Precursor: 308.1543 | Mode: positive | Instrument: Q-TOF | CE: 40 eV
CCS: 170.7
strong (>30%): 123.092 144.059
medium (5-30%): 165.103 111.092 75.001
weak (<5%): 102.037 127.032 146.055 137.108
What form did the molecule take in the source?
[M+H]+
Formula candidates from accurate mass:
C8H20F3N5O4 (+0.9 ppm), C14H21N5OS (+1.1 ppm), C13H23ClFN3O2 (+2.4 ppm), C19H18FN3 (-4.7 ppm), C14H26FNOS2 (+9.9 ppm); 23 CHNOPSFCl formulas within 10 ppm
What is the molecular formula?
C14H21N5OS
Assign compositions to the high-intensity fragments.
165.103 C9H13N2O+; 144.059 C5H10N3S+; 123.092 C7H11N2+
Assign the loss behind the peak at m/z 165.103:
C5H9N3S
Canonical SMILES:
n1nc(NC(=O)CCc2c(C)nn(C)c2C)sc1CCC
